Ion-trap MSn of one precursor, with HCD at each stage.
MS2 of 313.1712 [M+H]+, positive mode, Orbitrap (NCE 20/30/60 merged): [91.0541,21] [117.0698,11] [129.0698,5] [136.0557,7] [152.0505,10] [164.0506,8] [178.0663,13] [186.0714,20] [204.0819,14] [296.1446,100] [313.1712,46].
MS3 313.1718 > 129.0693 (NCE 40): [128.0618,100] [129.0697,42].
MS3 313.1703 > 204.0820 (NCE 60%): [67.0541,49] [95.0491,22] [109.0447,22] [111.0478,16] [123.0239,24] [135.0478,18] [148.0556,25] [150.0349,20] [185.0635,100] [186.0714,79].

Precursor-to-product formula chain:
C19H22FN2O+ -(C9H13FN2O)-> C10H9+
C19H22FN2O+ -(C7H11N)-> C12H11FNO+
1. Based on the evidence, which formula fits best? C19H21FN2O
2. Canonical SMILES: NC(=O)c1c(F)cccc1N1CCC(Cc2ccccc2)CC1
